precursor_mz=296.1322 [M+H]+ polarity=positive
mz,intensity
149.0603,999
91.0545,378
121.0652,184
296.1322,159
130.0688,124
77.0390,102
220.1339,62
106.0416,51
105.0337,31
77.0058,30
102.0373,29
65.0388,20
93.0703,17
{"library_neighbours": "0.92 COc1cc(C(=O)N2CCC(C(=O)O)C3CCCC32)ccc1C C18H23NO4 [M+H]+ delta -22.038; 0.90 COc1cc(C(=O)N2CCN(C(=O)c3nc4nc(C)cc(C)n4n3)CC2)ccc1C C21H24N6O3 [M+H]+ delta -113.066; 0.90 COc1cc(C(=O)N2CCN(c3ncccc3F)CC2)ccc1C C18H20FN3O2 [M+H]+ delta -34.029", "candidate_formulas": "C8H21N7OS2 (+0.1 ppm), C10H16F3N5O2 (-2.3 ppm), C15H21NO3S (+2.4 ppm); 21 CHNOPSFCl formulas within 10 ppm", "formula": "C15H21NO3S", "smiles": "COc1cc(C(=O)N2CCS(=O)C(C)(C)C2)ccc1C", "instrument": "Bruker timsTOF Pro 2", "collision_energy": "20/40/60 eV combined", "ccs": "169.4"}
